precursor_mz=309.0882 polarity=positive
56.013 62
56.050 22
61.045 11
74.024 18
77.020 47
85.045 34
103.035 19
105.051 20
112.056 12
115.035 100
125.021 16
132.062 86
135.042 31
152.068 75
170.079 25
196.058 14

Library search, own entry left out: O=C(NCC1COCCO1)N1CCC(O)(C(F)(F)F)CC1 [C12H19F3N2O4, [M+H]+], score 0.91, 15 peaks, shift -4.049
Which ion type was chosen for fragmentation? [M+H]+
State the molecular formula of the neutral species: C12H15F3N2O2S
Canonical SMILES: Cc1cscc1NC(=O)N1CCC(O)(C(F)(F)F)CC1
Instrument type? Orbitrap ID-X
CE: NCE 60
